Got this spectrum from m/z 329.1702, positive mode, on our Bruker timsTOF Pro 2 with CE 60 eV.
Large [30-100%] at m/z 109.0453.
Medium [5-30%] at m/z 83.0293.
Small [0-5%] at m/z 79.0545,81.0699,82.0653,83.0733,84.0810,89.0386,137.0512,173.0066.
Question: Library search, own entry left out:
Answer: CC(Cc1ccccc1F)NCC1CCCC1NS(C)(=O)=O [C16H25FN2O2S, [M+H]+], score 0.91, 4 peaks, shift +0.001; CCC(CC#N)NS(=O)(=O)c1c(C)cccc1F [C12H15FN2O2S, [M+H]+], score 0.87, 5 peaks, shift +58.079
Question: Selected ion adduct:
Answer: [M+H]+
Question: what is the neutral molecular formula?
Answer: C16H25FN2O2S
Question: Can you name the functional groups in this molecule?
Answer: secondary amine; sulfonamide; benzene ring; piperidine; aryl fluoride
Question: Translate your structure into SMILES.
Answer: Cc1cc(S(=O)(=O)NC2CC(C)(C)NC(C)(C)C2)ccc1F
